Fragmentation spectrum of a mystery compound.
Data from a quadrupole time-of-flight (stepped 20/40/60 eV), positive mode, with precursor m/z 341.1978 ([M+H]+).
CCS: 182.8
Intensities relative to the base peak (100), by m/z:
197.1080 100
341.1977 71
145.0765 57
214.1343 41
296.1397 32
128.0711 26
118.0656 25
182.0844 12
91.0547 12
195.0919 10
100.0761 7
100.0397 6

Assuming [M+H]+, what neutral mass results? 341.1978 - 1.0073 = 340.1905 Da.
Tolerance 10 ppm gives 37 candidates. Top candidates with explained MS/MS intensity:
C10H26FN8O2P +1.4 ppm, 85%
C19H24N4O2 +1.8 ppm, 100%
C11H28N6O4S +3.7 ppm, 71%
C12H21FN10O +6.3 ppm, 90%
C15H20N10 +9.7 ppm, 78%
In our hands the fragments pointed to C19H24N4O2: +1.8 ppm, RDBE 10.
Given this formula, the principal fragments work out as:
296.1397 C17H18N3O2+, loss of dimethylamine or ethylamine (C2H7N)
214.1343 C13H16N3+, loss of C6H9NO2
197.1080 C13H13N2+, loss of C6H12N2O2
195.0919 C13H11N2+, loss of C6H14N2O2
182.0844 C12H10N2+, loss of C7H15N2O2
145.0765 C9H9N2+, loss of C10H16N2O2
128.0711 C6H10NO2+, loss of C13H15N3
Fragments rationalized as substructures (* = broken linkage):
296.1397 *C(=O)CCC(=O)N1CCCC1c1nc(-c2ccccc2)c[nH]1
214.1343 *N1CCCC1c1nc(-c2ccccc2)c[nH]1
197.1080 *CCCC(*)c1nc(-c2ccccc2)c[nH]1
195.0919 *CCCC(*)c1nc(-c2ccccc2)c[nH]1
Best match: C1CC(c2nc(-c3ccccc3)c[nH]2)N(C(=O)CCC(=O)NCC)C1 [C19H24N4O2]
